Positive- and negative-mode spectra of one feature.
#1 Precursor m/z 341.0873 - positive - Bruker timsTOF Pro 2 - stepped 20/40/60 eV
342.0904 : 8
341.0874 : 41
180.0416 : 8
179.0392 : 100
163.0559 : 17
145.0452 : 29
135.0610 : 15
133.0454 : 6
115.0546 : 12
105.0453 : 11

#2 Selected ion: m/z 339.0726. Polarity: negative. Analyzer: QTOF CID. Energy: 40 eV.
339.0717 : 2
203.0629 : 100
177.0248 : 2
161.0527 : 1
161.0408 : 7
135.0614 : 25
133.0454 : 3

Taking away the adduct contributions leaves 340.0800 from 341.0873 as [M+H]+; 340.0799 from 339.0726 as [M-H]-.
- Give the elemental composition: C17H13FN4OS
- Fragmentation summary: from the [M+H]+ precursor, 179.0392 C7H7N4S+, 163.0559 C10H8FO+, 145.0452 C10H6F+, 135.0610 C9H8F+, 115.0546 C9H7+
- Which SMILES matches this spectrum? O=C(Nc1nnc(-c2ccccn2)s1)C1CC1c1ccc(F)cc1
